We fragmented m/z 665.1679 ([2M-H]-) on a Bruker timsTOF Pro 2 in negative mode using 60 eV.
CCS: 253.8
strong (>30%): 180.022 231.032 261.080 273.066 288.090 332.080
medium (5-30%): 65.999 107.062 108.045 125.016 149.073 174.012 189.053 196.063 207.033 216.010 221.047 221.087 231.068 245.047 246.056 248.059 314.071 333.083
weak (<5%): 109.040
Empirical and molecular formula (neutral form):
C16H16ClN3O3
Compound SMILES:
O=C(O)CN(Cc1ccc(Cl)cc1)C(=O)c1cnn(C2CC2)c1
What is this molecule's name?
2-{N-[(4-chlorophenyl)methyl]-1-(1-cyclopropyl-1H-pyrazol-4-yl)formamido}acetic acid
